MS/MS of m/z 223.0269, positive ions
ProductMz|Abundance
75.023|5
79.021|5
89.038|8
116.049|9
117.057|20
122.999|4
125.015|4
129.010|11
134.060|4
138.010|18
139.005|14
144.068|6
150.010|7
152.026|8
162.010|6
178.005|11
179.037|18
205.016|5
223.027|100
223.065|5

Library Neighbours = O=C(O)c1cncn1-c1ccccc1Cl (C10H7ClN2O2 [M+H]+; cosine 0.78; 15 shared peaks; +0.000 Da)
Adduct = [M+H]+
Formula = C10H7ClN2O2
Neutral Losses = H2O (water) to 205.016; CO2 (carbon dioxide) to 179.037
Smiles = O=C(O)c1cnn(-c2ccccc2Cl)c1
Instrument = Orbitrap ID-X
Collision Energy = NCE 20/45/60 merged
